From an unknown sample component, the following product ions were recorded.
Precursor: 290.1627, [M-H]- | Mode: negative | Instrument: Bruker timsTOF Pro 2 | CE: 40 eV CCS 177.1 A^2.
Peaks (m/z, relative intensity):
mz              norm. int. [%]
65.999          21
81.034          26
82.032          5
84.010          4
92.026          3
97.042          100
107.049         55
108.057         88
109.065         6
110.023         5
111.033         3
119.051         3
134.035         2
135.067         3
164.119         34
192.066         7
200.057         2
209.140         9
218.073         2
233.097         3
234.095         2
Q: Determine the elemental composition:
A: C14H21N5O2
Q: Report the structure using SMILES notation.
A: Cc1cc(NC(=O)C(C)Nc2cnn(C(C)(C)C)c2)on1
